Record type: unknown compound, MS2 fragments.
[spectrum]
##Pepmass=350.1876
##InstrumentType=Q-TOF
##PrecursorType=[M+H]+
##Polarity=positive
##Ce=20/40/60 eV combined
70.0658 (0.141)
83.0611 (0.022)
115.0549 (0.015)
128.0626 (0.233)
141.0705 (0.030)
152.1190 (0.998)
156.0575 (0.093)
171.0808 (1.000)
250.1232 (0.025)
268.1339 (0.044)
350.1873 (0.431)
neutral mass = 349.1790
diagnostic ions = 70.0658 = pyrrolinium (proline/pyrrolidine immonium)
formula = C21H23N3O2
rdbe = 12
groups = amide; methoxy; benzene ring; pyrrolidine; pyrazole
smiles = n1(C2CCN(C(=O)Cc3cccc4ccc(OC)cc34)C2)cc(C)cn1
name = 2-(7-methoxynaphthalen-1-yl)-1-[3-(4-methyl-1H-pyrazol-1-yl)pyrrolidin-1-yl]ethan-1-one
